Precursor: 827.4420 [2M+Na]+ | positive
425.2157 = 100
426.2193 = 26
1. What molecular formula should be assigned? C21H30N4O4
2. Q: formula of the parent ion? C42H60N8NaO8+
3. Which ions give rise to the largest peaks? 425.2157 C21H30N4NaO4+
4. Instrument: Bruker timsTOF Pro 2
5. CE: 40 eV
6. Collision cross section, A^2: 279.0
